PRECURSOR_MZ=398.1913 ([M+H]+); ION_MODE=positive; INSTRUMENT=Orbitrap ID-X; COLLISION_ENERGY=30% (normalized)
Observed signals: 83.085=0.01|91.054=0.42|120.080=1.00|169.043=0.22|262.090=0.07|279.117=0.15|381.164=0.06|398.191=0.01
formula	C22H27N3O2S
smiles	c1(CN2CCc3c(sc(NC(=O)C4CCCCC4)c3C(N)=O)C2)ccccc1
